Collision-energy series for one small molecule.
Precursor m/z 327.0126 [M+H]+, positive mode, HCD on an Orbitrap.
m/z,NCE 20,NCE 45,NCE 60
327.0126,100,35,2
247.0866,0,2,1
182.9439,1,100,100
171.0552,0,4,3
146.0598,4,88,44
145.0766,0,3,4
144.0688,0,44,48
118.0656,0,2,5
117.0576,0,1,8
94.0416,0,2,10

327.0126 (C16H12BrN2O+) rules the low-energy spectrum, and 182.9439 (C7H4BrO+) rules the high-energy one.
- Proposed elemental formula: C16H11BrN2O
- Canonical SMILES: c1ccnc2cccc(NC(=O)c3ccccc3Br)c12
- Compound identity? 2-bromo-N-quinolin-5-ylbenzamide
